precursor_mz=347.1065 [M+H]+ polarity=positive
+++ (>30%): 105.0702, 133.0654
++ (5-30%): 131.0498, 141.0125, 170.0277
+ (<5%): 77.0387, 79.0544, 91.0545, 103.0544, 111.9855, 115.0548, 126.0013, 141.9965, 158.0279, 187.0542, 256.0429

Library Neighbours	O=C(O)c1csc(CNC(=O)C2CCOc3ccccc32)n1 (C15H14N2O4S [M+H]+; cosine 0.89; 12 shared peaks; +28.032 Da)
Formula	C17H18N2O4S
Fragments	170.0277 C7H8NO2S+; 141.9965 C5H4NO2S+; 141.0125 C5H5N2OS+; 133.0654 C9H9O+; 131.0498 C9H7O+; 111.9855 C4H2NOS+; 105.0702 C8H9+; 79.0544 C6H7+
Diagnostic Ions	77.0387 = phenyl
Groups	ester, amide, benzene ring, thiazole
Smiles	CCOC(=O)c1csc(CNC(=O)C2CCOc3ccccc32)n1
Instrument	Bruker timsTOF Pro 2
Collision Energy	40 eV
Ccs	181.3
